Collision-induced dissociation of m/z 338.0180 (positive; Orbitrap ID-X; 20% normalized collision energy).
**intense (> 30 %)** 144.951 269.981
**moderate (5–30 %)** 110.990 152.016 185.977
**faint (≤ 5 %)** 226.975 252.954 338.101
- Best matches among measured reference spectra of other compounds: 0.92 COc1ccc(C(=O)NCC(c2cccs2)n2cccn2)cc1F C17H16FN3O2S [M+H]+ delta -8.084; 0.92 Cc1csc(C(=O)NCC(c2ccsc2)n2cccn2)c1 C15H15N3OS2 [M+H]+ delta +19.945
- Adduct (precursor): [M+H]+
- Which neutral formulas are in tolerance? C12H14ClFNO3PS (+0.8 ppm), C14H12ClN3OS2 (-0.9 ppm), C6H14Cl2FN7S2 (-1.8 ppm); 53 CHNOPSFCl formulas within 5 ppm
- what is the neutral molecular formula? C14H12ClN3OS2
- Index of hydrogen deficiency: 10
- Structure, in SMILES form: O=C(NCC(c1cccs1)n1cccn1)c1ccc(Cl)s1
